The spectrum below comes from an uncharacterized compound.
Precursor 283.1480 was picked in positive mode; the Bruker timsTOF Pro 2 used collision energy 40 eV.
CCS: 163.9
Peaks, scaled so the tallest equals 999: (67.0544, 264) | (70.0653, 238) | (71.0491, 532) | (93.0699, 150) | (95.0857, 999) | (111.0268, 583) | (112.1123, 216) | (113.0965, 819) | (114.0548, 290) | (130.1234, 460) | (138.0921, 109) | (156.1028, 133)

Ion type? [M+H]+
Precursor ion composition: C14H23N2O2S+
Note: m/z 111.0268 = C6H7S+
Which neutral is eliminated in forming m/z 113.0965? C7H10N2OS
Key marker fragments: 70.0653 = pyrrolinium (proline/pyrrolidine immonium)
Formula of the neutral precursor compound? C14H22N2O2S
Deduced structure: O=C(NCCc1cccs1)N1CCCC1CCCO
